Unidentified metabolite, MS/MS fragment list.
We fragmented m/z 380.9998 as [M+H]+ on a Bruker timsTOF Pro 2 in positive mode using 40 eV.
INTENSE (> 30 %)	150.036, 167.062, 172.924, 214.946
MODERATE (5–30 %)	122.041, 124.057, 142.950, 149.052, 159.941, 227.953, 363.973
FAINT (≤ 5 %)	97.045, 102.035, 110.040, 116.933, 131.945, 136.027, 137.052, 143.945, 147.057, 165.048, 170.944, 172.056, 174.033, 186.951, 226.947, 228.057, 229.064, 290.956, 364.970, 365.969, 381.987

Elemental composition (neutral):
C14H10BrFN4O3
Give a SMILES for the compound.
NC(=O)c1cc(NCc2nnc(-c3ccc(Br)o3)o2)ccc1F
